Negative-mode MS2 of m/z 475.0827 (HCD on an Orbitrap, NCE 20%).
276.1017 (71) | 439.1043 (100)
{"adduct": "[M+Cl]-", "formula": "C23H21ClN2O5", "groups": "ester, amide, methoxy, benzene ring, indole", "smiles": "COC(=O)c1ccc(C2c3[nH]c4ccccc4c3CC(C(=O)OC)N2C(=O)CCl)cc1", "name": "RSL3"}
